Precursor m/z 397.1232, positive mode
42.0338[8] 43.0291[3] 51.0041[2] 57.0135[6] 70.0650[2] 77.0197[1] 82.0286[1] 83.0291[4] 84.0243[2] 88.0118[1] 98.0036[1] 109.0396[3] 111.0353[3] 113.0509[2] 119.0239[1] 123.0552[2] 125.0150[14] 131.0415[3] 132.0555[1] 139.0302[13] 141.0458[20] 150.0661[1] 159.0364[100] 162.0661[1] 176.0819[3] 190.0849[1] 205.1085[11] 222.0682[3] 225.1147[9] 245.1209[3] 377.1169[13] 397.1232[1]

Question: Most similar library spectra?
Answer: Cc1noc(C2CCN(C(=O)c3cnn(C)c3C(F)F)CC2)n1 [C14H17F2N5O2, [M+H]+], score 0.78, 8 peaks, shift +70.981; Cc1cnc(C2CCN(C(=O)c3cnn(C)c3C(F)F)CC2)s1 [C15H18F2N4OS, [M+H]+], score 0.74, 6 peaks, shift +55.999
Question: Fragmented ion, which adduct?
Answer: [M+H]+
Question: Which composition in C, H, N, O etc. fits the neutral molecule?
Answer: C18H19ClF2N4O2
Question: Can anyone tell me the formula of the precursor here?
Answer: C18H20ClF2N4O2+
Question: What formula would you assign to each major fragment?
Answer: 159.0364 C6H5F2N2O+; 141.0458 C6H6FN2O+; 125.0150 C7H6Cl+
Question: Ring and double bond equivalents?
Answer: 10
Question: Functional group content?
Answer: amide, benzene ring, piperazine, pyrazole, aryl chloride
Question: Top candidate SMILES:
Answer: Cn1cc(C(=O)N2CCN(C(=O)Cc3ccc(Cl)cc3)CC2)c(C(F)F)n1
Question: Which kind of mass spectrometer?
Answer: Orbitrap ID-X, MSn scans merged into one pseudo-MS2
Question: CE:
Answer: stepped or merged NCE 20/30/40/60
